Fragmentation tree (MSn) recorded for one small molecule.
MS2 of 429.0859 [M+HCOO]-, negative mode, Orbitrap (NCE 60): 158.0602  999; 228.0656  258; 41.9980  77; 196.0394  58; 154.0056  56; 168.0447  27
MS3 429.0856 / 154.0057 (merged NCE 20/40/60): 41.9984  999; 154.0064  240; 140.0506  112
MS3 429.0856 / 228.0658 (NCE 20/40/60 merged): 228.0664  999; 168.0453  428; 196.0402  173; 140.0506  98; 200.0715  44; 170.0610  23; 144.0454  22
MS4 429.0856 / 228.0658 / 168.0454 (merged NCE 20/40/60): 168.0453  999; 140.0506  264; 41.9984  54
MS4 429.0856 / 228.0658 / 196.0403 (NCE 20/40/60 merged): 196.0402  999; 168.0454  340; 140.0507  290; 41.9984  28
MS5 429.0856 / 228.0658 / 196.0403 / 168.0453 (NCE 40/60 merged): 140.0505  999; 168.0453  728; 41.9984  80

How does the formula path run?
C21H18ClN2O6-, minus C14H13NO5 gives C7H5ClNO-
C21H18ClN2O6-, minus C8H8ClNO3 gives C13H10NO3-, minus C2H4O2 gives C11H6NO-
C21H18ClN2O6-, minus C8H8ClNO3 gives C13H10NO3-, minus CH4O gives C12H6NO2-, minus CO gives C11H6NO-
Q: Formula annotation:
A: C20H17ClN2O4
Q: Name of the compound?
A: Rebamipide methyl ester
Q: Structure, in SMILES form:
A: COC(=O)C(Cc1cc(=O)[nH]c2ccccc12)NC(=O)c1ccc(Cl)cc1
